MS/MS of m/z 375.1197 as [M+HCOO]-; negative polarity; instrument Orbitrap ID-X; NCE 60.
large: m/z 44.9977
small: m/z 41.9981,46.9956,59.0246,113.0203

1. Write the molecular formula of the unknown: C15H20F2N2O2S
2. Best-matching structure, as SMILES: CSCC(C)NC(=O)NC1CCOC1c1ccc(F)c(F)c1
